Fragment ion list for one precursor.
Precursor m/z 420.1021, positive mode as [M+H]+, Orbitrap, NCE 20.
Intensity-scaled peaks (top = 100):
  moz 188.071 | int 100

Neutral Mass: 419.0951
Precursor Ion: C19H19FN3O5S+
Fragments: 188.071 C11H10NO2+
Formula: C19H18FN3O5S
Rdbe: 12
Groups: amide; imide; aniline nitrogen; sulfonamide; benzene ring; aryl fluoride
Smiles: Cc1ccc2c(c1)C(=O)N(C(C)C(=O)Nc1ccc(F)c(NS(C)(=O)=O)c1)C2=O
